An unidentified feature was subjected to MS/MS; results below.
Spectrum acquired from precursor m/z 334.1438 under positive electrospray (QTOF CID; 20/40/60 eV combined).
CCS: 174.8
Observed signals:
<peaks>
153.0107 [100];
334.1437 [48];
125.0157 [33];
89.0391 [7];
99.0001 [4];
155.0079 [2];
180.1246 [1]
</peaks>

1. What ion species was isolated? [M+H]+
2. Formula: C16H20ClN5O
3. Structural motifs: amide; benzene ring; piperidine; aryl chloride
4. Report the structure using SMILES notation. Cc1ccc(C(=O)N2CCC(c3nc(=N)n(C)[nH]3)CC2)c(Cl)c1
